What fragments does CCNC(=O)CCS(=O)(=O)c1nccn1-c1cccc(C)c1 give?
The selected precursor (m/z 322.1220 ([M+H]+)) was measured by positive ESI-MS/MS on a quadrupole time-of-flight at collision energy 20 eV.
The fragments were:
strong (>30%): 159.092 [C10H11N2+] 205.044 [C10H9N2OS+] 223.054 [C10H11N2O2S+]
medium (5-30%): 100.076 [C5H10NO+] 277.065 [C13H13N2O3S+] 322.123 [C15H20N3O3S+]
weak (<5%): 146.061 177.049 [C9H9N2S+]
CCS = 173.8
